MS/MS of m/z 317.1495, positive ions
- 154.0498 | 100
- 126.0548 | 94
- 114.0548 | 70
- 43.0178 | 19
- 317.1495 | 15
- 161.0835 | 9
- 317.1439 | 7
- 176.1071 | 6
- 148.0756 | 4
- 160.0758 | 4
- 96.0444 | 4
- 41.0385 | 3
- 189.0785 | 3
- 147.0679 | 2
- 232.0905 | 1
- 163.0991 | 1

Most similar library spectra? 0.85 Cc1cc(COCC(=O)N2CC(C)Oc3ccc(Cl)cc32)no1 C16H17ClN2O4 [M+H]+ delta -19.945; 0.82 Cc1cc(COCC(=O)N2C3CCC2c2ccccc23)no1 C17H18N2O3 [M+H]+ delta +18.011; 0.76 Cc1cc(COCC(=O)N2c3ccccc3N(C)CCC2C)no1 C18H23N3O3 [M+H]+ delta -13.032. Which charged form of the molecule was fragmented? [M+H]+. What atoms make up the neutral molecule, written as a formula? C17H20N2O4. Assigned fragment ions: 161.0835 C10H11NO+, 154.0498 C7H8NO3+, 126.0548 C6H8NO2+, 114.0548 C5H8NO2+, 43.0178 C2H3O+. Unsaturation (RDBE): 9. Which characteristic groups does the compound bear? amide, methoxy, benzene ring. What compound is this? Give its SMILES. COc1cccc2c1N(C(=O)COCc1cc(C)on1)CCC2. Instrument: Orbitrap ID-X. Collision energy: stepped or merged NCE 15/20/45/60.
